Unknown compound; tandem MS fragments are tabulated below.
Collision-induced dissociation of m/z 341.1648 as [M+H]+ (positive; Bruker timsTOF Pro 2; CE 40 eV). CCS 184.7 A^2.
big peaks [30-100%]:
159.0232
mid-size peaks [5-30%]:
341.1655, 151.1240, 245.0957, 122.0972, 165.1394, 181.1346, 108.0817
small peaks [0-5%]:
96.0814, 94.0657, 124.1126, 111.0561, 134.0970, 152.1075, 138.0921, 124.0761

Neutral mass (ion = [M+H]+): 341.1648 - 1.0073 = 340.1575 Da.
Mass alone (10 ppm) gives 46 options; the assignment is C15H24N4O3S, error +1.8 ppm, RDBE 6.
Taking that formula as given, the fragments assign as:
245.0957 C10H17N2O3S+, loss of C5H8N2
181.1346 C10H17N2O+, loss of C5H8N2O2S
165.1394 C10H17N2+, loss of C5H8N2O3S
151.1240 C9H15N2+, loss of C6H10N2O3S
122.0972 C8H12N+, loss of C7H13N3O3S
Compound: Cc1nn(C)cc1S(=O)(=O)N1CC2(CCNCC2)C2COCC21; Formula: C15H24N4O3S
